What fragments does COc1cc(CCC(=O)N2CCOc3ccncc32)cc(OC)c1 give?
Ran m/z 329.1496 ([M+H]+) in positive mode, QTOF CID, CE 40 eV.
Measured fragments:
strong (>30%): 151.0762 137.0719
medium (5-30%): 165.0920 70.0291
weak (<5%): 219.1025 193.0875 136.0640 135.0561 119.0615 109.0770
Ion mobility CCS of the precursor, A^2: 173.4
